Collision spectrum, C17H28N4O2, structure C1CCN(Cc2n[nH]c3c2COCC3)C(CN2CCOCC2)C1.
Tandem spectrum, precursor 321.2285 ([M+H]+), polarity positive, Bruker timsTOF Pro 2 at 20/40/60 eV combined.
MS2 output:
x = 98.0971; intensity = 27; id = C6H12N+ / x = 107.0613; intensity = 32; id = C6H7N2+ / x = 110.0607; intensity = 9; id = C6H8NO+ / x = 121.0775; intensity = 4; id = C7H9N2+ / x = 137.0720; intensity = 70; id = C7H9N2O+ / x = 204.1505; intensity = 3; id = C12H18N3+
x = 234.1603; intensity = 100; id = C13H20N3O+ / x = 321.2291; intensity = 77; id = C17H29N4O2+
